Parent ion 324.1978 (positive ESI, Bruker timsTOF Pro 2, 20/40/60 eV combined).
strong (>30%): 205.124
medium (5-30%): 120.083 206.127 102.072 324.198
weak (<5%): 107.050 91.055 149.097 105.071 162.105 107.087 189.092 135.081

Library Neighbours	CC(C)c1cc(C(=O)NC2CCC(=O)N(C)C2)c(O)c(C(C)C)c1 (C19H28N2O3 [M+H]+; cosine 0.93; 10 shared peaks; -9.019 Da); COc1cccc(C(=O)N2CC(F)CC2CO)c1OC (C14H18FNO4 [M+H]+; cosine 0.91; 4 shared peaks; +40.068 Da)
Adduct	[M+H]+
Formula	C18H26FNO3
Fragments	120.083 C5H11FNO+, 102.072 C5H9FN+
Smiles	CC(C)c1cc(C(=O)N2CC(F)CC2CO)c(O)c(C(C)C)c1
